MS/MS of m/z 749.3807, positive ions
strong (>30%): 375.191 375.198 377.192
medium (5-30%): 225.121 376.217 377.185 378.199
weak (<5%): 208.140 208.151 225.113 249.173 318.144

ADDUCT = [2M+H]+
FORMULA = C20H27ClN4O
PRECURSOR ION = C40H55Cl2N8O2+
SMILES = O=C(Cc1c(C)nn(C)c1C)N1CCCN(Cc2ccc(Cl)cc2)CC1
INSTRUMENT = Bruker timsTOF Pro 2
COLLISION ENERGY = 40 eV
CCS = 267.3
